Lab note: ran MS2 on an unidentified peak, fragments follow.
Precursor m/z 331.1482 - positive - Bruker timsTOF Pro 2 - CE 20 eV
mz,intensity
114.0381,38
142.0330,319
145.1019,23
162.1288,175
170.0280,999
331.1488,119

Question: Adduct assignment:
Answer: [M+H]+
Question: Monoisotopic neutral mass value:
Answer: 330.1402
Question: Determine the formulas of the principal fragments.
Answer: 170.0280 C7H8NO2S+, 162.1288 C11H16N+, 142.0330 C6H8NOS+, 114.0381 C5H8NS+
Question: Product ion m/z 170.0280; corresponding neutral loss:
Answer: C11H15N
Question: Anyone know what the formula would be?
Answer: C18H22N2O2S
Question: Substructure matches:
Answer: amide, benzene ring, pyrrolidine, thiazole
Question: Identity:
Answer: 4,5-dimethyl-3-{2-[2-(2-methylphenyl)pyrrolidin-1-yl]-2-oxoethyl}-2,3-dihydro-1,3-thiazol-2-one
Question: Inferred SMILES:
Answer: Cc1ccccc1C1CCCN1C(=O)Cn1c(C)c(C)sc1=O
